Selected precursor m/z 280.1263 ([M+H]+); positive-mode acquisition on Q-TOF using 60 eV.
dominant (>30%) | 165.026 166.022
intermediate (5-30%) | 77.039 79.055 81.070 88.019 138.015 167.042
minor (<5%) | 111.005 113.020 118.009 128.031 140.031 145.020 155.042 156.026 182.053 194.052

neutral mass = 279.1183
precursor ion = C14H16F2N3O+
fragments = 194.052 C9H6F2N3+, 167.042 C8H5F2N2+, 165.026 C8H3F2N2+, 81.070 C6H9+, 79.055 C6H7+, 77.039 C6H5+
diagnostic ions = 77.039 = phenyl
formula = C14H15F2N3O
rdbe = 8
groups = alcohol; aniline nitrogen; benzene ring; aryl fluoride
smiles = OC1CCCC1CNc1cnc2cc(F)c(F)cc2n1
